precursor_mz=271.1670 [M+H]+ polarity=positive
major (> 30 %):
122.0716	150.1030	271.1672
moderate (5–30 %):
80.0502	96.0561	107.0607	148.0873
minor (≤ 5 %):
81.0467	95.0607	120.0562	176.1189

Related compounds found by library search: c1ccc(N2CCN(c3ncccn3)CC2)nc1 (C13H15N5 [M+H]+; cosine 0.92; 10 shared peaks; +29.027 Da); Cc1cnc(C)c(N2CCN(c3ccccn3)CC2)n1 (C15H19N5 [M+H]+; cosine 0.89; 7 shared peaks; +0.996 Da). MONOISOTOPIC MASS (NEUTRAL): 270.1593. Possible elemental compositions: C14H18N6 (+1.6 ppm), C13H23ClN4 (-5.2 ppm), C10H24ClFN4O (-9.4 ppm); 13 CHNOPSFCl formulas within 10 ppm. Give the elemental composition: C14H18N6. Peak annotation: 150.1030 C8H12N3+, 122.0716 C6H8N3+, 107.0607 C6H7N2+. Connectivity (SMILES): Cc1cnc(C)c(N2CCN(c3cccnn3)CC2)n1. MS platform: Bruker timsTOF Pro 2. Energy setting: 20/40/60 eV combined. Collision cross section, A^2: 165.7.
